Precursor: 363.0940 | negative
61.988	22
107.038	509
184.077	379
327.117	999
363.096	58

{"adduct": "[M+Cl]-", "formula": "C18H20N2O2S", "rdbe": "10", "smiles": "S=C(NCC1CCCO1)Nc1ccc(Oc2ccccc2)cc1", "instrument": "Orbitrap ID-X, MSn scans merged into one pseudo-MS2", "collision_energy": "NCE 15/20/40/60 merged"}
